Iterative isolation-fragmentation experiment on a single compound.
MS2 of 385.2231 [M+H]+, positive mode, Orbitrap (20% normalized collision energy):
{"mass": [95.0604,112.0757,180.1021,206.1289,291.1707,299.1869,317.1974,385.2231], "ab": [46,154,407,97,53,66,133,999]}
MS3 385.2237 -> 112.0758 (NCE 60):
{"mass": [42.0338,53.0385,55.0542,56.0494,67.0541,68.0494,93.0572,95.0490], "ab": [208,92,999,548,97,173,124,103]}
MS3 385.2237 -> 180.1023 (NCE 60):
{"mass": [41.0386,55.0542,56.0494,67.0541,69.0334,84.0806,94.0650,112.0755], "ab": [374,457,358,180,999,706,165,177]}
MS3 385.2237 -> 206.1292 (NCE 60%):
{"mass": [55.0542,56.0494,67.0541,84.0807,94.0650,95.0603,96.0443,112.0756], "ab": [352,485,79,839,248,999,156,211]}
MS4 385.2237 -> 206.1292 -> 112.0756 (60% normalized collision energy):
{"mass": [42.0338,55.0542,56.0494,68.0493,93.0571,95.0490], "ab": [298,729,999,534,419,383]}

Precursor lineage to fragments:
C21H29N4O3+ -(C15H19N3O2)-> C6H10NO+
C21H29N4O3+ -(C11H15N3O)-> C10H14NO2+
C21H29N4O3+ -(C10H13NO2)-> C11H16N3O+ -(C5H6N2)-> C6H10NO+
Formula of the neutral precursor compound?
C21H28N4O3
SMILES:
O=C(Nc1ccccn1)C1CCN(C(=O)C2CCN(C(=O)C3CC3)CC2)CC1
